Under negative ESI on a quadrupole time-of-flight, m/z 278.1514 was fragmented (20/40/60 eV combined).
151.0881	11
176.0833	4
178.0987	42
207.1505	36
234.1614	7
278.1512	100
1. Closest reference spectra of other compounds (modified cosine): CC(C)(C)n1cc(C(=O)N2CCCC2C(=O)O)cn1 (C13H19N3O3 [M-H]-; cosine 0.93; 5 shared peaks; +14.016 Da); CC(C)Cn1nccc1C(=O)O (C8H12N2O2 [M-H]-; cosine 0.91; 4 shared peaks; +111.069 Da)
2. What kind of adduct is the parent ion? [M-H]-
3. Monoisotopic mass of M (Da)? 279.1583
4. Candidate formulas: C14H21N3O3 (+1.4 ppm), C11H22FN3O4 (-2.7 ppm), C12H26NO4P (-4.5 ppm), C12H18FN7 (-7.5 ppm); 10 CHNOPSFCl formulas within 10 ppm
5. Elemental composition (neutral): C14H21N3O3
6. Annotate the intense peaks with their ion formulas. 207.1505 C12H19N2O-; 178.0987 C9H12N3O-; 151.0881 C8H11N2O-
7. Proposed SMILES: CC(C)(C)n1cc(C(=O)N2CCCCC2C(=O)O)cn1
